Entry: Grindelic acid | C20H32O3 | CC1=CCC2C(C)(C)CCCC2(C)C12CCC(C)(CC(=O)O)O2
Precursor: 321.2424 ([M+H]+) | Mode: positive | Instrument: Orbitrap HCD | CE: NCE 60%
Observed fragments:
43.0177[17] [C2H3O+] 55.0541[26] [C4H7+] 67.0540[35] [C5H7+] 69.0696[51] [C5H9+]
79.0540[21] [C6H7+] 81.0696[45] [C6H9+] 91.0540[20] [C7H7+] 93.0697[52] [C7H9+]
95.0853[100] [C7H11+] 105.0696[37] [C8H9+] 107.0853[70] [C8H11+] 109.1009[29] [C8H13+]
119.0854[77] [C9H11+] 121.1010[33] [C9H13+] 131.0855[16] [C10H11+] 133.1011[38] [C10H13+]
145.1012[17] [C11H13+] 147.1168[22] [C11H15+] 163.1482[32] [C12H19+] 175.1485[44] [C13H19+]
